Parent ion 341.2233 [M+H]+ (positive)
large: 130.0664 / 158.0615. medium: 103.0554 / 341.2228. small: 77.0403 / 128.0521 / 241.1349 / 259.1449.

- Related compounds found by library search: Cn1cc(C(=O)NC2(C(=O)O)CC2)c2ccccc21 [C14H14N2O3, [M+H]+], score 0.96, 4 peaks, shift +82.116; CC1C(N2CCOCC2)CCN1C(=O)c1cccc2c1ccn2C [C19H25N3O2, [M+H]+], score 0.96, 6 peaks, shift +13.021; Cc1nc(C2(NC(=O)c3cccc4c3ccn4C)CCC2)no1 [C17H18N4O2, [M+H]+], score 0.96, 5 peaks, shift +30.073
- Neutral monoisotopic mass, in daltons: 340.2151
- Which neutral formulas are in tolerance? C20H33ClO2 (-2.6 ppm), C21H28N2O2 (+2.8 ppm), C11H26F2N8O2 (+4.0 ppm), C18H32N2O2S (-7.1 ppm); 30 CHNOPSFCl formulas within 10 ppm
- What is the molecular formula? C21H28N2O2
- Which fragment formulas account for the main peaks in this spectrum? 158.0615 C10H8NO+; 130.0664 C9H8N+
- What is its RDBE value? 9
- Name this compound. 4-[4-(cyclohexyloxy)piperidine-1-carbonyl]-1-methyl-1H-indole
- 2D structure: c1cn(C)c2cccc(C(=O)N3CCC(OC4CCCCC4)CC3)c12
- Instrument: Bruker timsTOF Pro 2
- CE: stepped 20/40/60 eV
- Collision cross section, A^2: 189.8
